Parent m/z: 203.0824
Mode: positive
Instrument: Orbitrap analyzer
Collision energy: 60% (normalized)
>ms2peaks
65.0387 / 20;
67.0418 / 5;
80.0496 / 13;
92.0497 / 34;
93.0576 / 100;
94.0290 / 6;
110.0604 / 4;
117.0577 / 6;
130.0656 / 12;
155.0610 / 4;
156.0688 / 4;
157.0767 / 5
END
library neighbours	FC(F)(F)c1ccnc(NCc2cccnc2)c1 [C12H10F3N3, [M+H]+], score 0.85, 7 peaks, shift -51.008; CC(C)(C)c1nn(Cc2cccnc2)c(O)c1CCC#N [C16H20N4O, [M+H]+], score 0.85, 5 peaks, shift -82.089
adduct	[M+H]+
neutral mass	202.0742
formula	C11H10N2O2
groups	carboxylic acid; pyridine
smiles	O=C(O)c1cccn1Cc1cccnc1
